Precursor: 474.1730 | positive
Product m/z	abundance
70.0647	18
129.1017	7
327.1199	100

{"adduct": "[M+H]+", "candidate_formulas": "C20H23N7O7 (-0.4 ppm), C23H30F3NO2S2 (-2.7 ppm), C15H33Cl2N9S2 (-4.3 ppm), C18H28FN7O3S2 (-4.6 ppm), C18H22F3N7O5 (+4.8 ppm); 132 CHNOPSFCl formulas within 5 ppm", "formula": "C20H23N7O7", "fragments": "327.1199 C15H15N6O3+", "class": "Pterins and derivatives", "smiles": "Nc1nc(=O)c2c([nH]1)NCC(CNc1ccc(C(=O)NC(CCC(=O)O)C(=O)O)cc1)N2C=O", "name": "Calcium levofolinate", "main_genus": "Homo", "instrument": "Orbitrap ID-X", "collision_energy": "15% (normalized)"}
